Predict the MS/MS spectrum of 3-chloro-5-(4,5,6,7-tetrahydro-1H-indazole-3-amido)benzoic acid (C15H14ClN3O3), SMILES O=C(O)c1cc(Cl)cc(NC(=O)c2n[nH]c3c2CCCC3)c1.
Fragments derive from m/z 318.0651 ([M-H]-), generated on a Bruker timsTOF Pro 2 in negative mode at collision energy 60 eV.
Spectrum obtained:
#mass  Intensity
90.0355  1.00
121.0763  0.31
119.0608  0.11
183.0556  0.09
93.0460  0.08
187.0897  0.05
117.0444  0.05
131.0610  0.04
182.0625  0.04
145.0799  0.04
182.0699  0.03
146.0699  0.03
